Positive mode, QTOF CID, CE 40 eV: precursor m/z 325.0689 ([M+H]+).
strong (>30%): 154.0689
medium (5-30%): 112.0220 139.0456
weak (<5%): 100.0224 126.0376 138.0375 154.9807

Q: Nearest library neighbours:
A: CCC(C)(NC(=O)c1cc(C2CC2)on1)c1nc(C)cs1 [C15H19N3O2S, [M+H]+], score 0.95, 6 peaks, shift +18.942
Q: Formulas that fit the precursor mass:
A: C11H21Cl2F2O2P (-2.5 ppm), C12H13FN6S2 (-3.4 ppm), C14H16N2O3S2 (+4.3 ppm), C11H17F5OS2 (-7.6 ppm); 98 CHNOPSFCl formulas within 10 ppm
Q: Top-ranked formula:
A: C14H16N2O3S2
Q: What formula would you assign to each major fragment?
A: 154.0689 C8H12NS+; 139.0456 C7H9NS+; 112.0220 C5H6NS+
Q: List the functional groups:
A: carboxylic acid, amide, thiophene, thiazole
Q: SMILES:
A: CCC(C)(NC(=O)c1ccc(C(=O)O)s1)c1nc(C)cs1
